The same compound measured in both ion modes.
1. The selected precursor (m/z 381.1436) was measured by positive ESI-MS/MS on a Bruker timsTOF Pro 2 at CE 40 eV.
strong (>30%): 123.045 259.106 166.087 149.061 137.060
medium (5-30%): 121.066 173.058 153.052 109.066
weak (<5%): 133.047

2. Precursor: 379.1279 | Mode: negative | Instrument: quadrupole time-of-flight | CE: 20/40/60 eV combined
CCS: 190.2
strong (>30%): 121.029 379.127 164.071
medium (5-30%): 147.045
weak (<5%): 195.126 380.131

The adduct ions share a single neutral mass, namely 380.1363 from 381.1436 as [M+H]+; 380.1352 from 379.1279 as [M-H]-.
Best-fit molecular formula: C19H19F3N2O3. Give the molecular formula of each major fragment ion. from the [M-H]- precursor, 164.071 C9H10NO2-, 147.045 C9H7O2-, 121.029 C7H5O2-. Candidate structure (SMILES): c1cc(C(F)(F)F)ccc1CCNC(=O)N1CCOc2cc(O)ccc2C1.
